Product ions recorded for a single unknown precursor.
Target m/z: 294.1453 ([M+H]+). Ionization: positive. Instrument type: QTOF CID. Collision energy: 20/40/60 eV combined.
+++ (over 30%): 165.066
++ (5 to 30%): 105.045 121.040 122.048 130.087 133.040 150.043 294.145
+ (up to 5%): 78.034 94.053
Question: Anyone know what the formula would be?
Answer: C14H19N3O4
Question: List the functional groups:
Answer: carboxylic acid, methoxy, urea, pyridine, pyrrolidine
Question: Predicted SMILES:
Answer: COc1ccc(NC(=O)N2CCC(C)(C(=O)O)C2)c(C)n1
